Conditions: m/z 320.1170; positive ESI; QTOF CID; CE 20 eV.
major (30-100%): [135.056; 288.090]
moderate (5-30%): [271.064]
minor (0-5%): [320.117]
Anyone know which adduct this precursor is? [M+H]+
Uncharged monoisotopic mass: 319.1088
From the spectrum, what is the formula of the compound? C16H18ClN3O2
Main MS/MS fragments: 288.090 C15H15ClN3O+, 271.064 C15H12ClN2O+, 135.056 C7H7N2O+
Name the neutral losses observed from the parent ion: CH4O (methanol) to 288.090
Suggested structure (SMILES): COC(CNC(=O)c1n[nH]c2c1CCC2)c1cccc(Cl)c1
